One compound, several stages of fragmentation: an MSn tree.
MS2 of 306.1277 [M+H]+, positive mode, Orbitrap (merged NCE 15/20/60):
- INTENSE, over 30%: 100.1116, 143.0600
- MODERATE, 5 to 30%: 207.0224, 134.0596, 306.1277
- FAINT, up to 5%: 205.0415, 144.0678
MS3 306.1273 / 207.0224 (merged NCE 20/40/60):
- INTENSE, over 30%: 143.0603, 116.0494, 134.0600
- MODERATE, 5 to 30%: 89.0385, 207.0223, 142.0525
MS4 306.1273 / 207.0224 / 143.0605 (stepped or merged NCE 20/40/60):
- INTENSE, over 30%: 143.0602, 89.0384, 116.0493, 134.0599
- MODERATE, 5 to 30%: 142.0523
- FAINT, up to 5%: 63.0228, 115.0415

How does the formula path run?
C15H20N3O2S+, minus C6H13N gives C9H7N2O2S+, minus O2S gives C9H7N2+
Formula	C15H19N3O2S
Smiles	c12ncccc1cccc2NS(=O)(=O)N1CCC(C)CC1
Name	4-methyl-N-(8-quinolinyl)-1-piperidinesulfonamide
